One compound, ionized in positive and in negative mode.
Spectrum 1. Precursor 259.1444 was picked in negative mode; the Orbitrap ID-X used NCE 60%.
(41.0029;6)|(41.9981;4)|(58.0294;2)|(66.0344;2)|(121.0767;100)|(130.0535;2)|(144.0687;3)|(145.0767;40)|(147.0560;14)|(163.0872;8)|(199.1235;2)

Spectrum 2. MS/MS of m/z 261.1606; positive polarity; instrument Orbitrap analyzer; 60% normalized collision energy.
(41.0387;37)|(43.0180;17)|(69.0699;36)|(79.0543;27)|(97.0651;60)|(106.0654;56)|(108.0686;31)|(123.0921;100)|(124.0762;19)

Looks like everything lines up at 260.1517 from 259.1444 as [M-H]-; 260.1533 from 261.1606 as [M+H]+ neutral.
formula	C15H20N2O2
fragments	from the [M-H]- precursor, 163.0872 C9H11N2O-; 147.0560 C8H7N2O-; 145.0767 C9H9N2-; 121.0767 C7H9N2-; 41.0029 C2HO-
smiles	c1ccc(NC(C)=O)c(C)c1NC(=O)C1CC1(C)C
